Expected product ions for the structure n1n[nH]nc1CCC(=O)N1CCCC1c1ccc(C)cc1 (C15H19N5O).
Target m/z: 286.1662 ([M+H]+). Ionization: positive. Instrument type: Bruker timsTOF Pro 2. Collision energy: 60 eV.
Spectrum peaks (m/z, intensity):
m/z;intensité
145.1018;11
143.0862;6
130.0781;47
129.0707;49
128.0629;29
127.0552;5
117.0705;20
115.0548;49
105.0705;100
103.0553;16
91.0546;29
79.0545;16
77.0386;14
Ion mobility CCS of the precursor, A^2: 167.7
